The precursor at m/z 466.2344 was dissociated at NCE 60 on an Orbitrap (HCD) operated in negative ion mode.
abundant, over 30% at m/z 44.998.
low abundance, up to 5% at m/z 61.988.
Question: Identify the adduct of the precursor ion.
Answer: [M+HCOO]-
Question: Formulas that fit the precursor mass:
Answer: C17H32F5N3O3 (-0.4 ppm), C13H31F4N9S (+0.6 ppm), C25H31N3O3 (-0.8 ppm), C18H36F4NO3P (-1.7 ppm), C19H36ClF4NO2 (-2.1 ppm); 34 CHNOPSFCl formulas within 5 ppm
Question: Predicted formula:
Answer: C25H31N3O3
Question: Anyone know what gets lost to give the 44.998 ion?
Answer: C25H31N3O3
Question: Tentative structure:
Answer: CC(C)(C)OC(=O)N1CCC(C(CO)n2c(-c3ccccc3)nc3ccccc32)CC1
